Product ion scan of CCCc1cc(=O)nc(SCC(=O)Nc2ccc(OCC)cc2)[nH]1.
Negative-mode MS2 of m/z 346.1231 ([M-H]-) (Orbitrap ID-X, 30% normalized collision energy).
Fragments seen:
BEGIN PEAKS
1) 272.140[100]
2) 243.101[15]
3) 209.039[2]
4) 183.060[7]
5) 169.044[5]
END PEAKS
